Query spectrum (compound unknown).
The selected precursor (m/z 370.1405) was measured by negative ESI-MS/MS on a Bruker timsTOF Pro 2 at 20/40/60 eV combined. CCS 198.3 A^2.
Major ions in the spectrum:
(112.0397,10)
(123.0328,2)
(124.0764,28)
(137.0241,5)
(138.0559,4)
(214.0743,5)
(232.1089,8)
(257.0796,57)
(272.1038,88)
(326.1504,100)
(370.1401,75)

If [M-H]- is correct, the neutral compound is 370.1405 + 1.0073 = 371.1478 Da.
Accurate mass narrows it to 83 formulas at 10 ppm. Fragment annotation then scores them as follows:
C17H23F2N3O2S -0.3 ppm, 100%
C19H21N3O5 -0.9 ppm, 100%
C13H22N7O4P +1.9 ppm, 100%
C12H18FN9O4 +3.2 ppm, 100%
Tie-break: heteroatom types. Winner C19H21N3O5 (-0.9 ppm, RDBE 11); runner-up C13H22N7O4P needs more element kinds.
Sub-formulas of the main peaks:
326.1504 C18H20N3O3-, loss of carbon dioxide (CO2)
232.1089 C12H14N3O2-, loss of C7H6O3
138.0559 C7H8NO2-, loss of C12H12N2O3
137.0241 C7H5O3-, loss of C12H15N3O2
124.0764 C7H10NO-, loss of C12H10N2O4
112.0397 C5H6NO2-, loss of C14H14N2O3
Bond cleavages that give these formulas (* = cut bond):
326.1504 *c1cc(CN(C)C(=O)C2CC(=O)N(Cc3ccccn3)C2)oc1C
232.1089 *N(C)C(=O)C1CC(=O)N(Cc2ccccn2)C1
137.0241 *Cc1cc(C(=O)O)c(C)o1
124.0764 *c1cc(CN(*)C)oc1C
ID: c1ccc(CN2CC(C(=O)N(C)Cc3cc(C(=O)O)c(C)o3)CC2=O)nc1  FORMULA: C19H21N3O5
